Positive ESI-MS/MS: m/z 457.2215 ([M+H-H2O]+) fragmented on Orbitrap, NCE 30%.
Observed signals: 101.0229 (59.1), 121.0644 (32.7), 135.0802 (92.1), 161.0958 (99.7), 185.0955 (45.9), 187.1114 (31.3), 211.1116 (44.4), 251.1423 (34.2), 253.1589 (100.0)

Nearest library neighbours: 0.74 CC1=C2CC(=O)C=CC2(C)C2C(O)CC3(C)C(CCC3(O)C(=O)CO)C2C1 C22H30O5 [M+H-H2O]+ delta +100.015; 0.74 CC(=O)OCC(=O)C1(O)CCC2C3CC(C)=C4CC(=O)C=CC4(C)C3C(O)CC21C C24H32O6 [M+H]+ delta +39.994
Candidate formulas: C26H34O8 (-1.2 ppm), C22H39ClN4OS2 (-1.3 ppm), C15H27F5N10O2 (+2.0 ppm), C19H40ClN2O7P (-2.9 ppm); 97 CHNOPSFCl formulas within 5 ppm
Proposed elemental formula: C26H34O8
Which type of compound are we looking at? Pregnane steroids
Annotated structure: C12C(O)CC3(C)C(CCC3(O)C(=O)COC(=O)CCC(=O)O)C1CC(C)C1=CC(=O)C=CC12C
What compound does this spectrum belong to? Methylprednisolone hemisuccinate
